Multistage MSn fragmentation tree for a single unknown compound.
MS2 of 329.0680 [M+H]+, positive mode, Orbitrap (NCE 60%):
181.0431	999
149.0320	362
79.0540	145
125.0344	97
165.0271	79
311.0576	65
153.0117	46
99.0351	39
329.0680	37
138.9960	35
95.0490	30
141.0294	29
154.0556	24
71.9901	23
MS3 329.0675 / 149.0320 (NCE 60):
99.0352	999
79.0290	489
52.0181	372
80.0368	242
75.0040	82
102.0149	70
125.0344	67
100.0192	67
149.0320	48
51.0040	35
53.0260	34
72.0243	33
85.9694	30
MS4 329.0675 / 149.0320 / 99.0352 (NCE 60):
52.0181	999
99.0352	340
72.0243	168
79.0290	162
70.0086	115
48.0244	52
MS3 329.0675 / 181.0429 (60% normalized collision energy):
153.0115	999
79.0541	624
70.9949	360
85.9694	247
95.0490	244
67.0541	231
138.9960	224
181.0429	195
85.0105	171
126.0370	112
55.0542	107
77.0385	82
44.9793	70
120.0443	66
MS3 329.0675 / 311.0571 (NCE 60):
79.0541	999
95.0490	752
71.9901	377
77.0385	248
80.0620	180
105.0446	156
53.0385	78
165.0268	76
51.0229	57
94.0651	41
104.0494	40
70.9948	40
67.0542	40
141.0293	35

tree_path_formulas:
C13H12F3N4OS+, minus C8H8N2OS gives C5H4F3N2+, minus CF2 gives C4H4FN2+
C13H12F3N4OS+, minus C5H3F3N2 gives C8H9N2OS+
C13H12F3N4OS+, minus H2O gives C13H10F3N4S+
- Elemental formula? C13H11F3N4OS
- Top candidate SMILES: O=C(Nc1nc2c(s1)CCCC2)c1nccc(C(F)(F)F)n1
